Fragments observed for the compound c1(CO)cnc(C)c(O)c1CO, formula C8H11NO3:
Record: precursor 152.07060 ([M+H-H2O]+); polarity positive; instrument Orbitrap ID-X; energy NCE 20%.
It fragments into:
Strong [> 30 %]: [134.05983]
Medium [5–30 %]: [124.07552, 152.07051]
Weak [≤ 5 %]: [96.08035]
